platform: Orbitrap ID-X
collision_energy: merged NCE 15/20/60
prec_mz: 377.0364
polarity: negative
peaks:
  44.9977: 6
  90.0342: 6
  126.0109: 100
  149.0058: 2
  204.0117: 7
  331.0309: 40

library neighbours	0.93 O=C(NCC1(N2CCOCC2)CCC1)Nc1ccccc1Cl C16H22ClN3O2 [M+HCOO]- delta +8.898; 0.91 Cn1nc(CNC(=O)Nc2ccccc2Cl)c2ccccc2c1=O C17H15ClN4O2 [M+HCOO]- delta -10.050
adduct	[M+HCOO]-
formula	C16H13ClN2O2S
precursor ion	C17H14ClN2O4S-
rdbe	11
smiles	c1ccc(-c2csc(CNC(=O)Nc3ccccc3Cl)c2)o1
